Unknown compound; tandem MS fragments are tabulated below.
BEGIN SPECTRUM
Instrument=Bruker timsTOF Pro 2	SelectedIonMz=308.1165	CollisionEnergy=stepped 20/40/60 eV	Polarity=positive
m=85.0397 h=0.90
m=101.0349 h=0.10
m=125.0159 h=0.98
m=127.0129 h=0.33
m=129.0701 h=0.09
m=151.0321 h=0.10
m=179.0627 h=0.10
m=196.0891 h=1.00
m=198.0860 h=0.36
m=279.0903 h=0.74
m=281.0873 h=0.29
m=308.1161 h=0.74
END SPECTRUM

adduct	[M+H]+
formula	C15H18ClN3O2
smiles	O=C1NCC(C(=O)N2CCCC2Cc2ccccc2Cl)N1
